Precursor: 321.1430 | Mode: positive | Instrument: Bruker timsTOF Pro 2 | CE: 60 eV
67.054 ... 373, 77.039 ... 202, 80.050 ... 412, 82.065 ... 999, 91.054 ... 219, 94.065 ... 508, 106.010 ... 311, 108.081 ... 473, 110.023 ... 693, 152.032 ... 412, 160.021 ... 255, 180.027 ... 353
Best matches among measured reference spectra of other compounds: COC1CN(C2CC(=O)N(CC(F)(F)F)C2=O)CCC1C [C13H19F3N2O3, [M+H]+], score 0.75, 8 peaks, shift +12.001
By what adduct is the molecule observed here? [M+H]+
Determine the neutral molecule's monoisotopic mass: 320.1348
Candidate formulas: C16H23ClF2O2 (+0.8 ppm), C14H19F3N2O3 (+3.0 ppm), C19H19F3O (-9.6 ppm); 48 CHNOPSFCl formulas within 10 ppm
Formula: C14H19F3N2O3
Main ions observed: 152.032 C5H5F3NO+; 110.023 C5H4NO2+; 94.065 C6H8N+; 82.065 C5H8N+; 80.050 C5H6N+
Compute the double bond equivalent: 5
Identify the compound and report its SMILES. CC1CN(C2CC(=O)N(CC(F)(F)F)C2=O)CC(C2CC2)O1
